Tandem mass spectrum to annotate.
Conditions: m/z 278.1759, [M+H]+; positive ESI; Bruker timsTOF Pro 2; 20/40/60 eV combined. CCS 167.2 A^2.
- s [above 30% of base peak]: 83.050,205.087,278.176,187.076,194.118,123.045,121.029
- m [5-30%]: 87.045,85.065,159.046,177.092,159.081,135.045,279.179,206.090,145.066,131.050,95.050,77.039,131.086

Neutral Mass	277.1678
Precursor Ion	C16H24NO3+
Formula	C16H23NO3
Groups	amide, benzene ring
Smiles	C(C)(C)CNC(=O)c1ccccc1OCC1CCCO1
